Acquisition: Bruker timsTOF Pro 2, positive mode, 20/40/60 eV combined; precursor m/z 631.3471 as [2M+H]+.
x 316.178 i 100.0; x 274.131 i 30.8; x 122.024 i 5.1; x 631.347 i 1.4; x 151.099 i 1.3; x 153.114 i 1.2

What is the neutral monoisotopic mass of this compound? 315.1695. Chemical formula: C16H21N5O2. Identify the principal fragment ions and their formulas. 316.178 C16H22N5O2+, 274.131 C13H16N5O2+, 122.024 C6H4NO2+. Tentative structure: CC(C)n1cnnc1C1CCN(C(=O)c2cncc(O)c2)CC1.
